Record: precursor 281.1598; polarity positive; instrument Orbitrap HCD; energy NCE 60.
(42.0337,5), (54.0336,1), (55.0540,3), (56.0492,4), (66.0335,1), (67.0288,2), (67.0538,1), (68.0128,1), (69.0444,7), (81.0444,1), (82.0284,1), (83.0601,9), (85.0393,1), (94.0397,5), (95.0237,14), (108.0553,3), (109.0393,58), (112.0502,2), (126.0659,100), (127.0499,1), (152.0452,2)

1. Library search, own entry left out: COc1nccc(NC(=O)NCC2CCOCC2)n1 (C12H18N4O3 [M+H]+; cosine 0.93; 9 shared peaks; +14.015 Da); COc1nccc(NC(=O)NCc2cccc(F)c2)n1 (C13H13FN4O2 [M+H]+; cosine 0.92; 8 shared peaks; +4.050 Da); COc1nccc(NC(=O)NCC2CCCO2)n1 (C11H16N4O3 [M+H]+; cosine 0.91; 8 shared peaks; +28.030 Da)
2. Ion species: [M+H]+
3. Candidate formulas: C12H24O7 (+1.1 ppm), C13H23ClF2N2 (+2.6 ppm), C13H20N4O3 (-3.6 ppm); 6 CHNOPSFCl formulas within 5 ppm
4. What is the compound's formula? C13H20N4O3
5. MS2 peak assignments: 126.0659 C5H8N3O+; 109.0393 C5H5N2O+; 95.0237 C4H3N2O+; 94.0397 C4H4N3+; 83.0601 C4H7N2+; 69.0444 C3H5N2+; 56.0492 C3H6N+; 42.0337 C2H4N+
6. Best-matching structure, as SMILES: COc1nccc(NC(=O)NC2CCOC(C)(C)C2)n1
